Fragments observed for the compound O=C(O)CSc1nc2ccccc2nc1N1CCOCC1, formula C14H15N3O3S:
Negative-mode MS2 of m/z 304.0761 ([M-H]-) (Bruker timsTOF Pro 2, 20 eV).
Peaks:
159.0585 7
172.0888 7
181.0656 7
190.0232 5
191.0278 46
196.0859 7
200.0844 5
202.0973 7
230.0927 80
260.0857 100
Collision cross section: 187.7
